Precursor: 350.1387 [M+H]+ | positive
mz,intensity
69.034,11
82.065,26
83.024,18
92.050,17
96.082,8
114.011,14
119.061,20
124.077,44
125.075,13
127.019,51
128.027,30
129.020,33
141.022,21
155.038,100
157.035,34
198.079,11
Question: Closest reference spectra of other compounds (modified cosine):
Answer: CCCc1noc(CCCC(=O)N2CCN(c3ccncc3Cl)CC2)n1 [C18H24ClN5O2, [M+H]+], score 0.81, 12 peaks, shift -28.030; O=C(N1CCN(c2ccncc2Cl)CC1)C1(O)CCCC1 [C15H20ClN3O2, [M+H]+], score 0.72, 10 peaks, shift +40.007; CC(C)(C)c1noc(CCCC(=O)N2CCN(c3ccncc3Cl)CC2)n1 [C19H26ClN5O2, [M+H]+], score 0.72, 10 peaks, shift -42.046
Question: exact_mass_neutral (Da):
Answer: 349.1306
Question: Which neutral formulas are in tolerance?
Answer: C16H20ClN5O2 (+2.5 ppm), C12H26Cl2FN3O3 (-6.0 ppm), C12H22F3NO7 (-9.8 ppm); 72 CHNOPSFCl formulas within 10 ppm
Question: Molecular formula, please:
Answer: C16H20ClN5O2
Question: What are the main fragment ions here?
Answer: 155.038 C7H8ClN2+; 141.022 C6H6ClN2+; 124.077 C7H10NO+; 119.061 C7H7N2+; 82.065 C5H8N+
Question: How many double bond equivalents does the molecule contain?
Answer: 9
Question: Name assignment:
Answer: 1-[4-(3-chloropyridin-4-yl)piperazin-1-yl]-4-(3-methyl-1,2,4-oxadiazol-5-yl)butan-1-one
Question: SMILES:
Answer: Cc1noc(CCCC(=O)N2CCN(c3ccncc3Cl)CC2)n1
Question: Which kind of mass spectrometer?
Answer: Bruker timsTOF Pro 2
Question: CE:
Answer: 60 eV
Question: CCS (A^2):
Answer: 173.7
